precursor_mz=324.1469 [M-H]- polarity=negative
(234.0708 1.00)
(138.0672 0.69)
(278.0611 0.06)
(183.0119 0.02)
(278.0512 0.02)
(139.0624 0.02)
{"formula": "C17H19N5O2", "groups": "amide; benzene ring", "smiles": "C1c2ccccc2CC1C(=O)N1Cc2nnc(C)n2CC1C(N)=O", "name": "7-(2,3-dihydro-1H-indene-2-carbonyl)-3-methyl-5H,6H,7H,8H-[1,2,4]triazolo[4,3-a]pyrazine-6-carboxamide", "instrument": "Bruker timsTOF Pro 2", "collision_energy": "stepped 20/40/60 eV", "ccs": "189.0"}
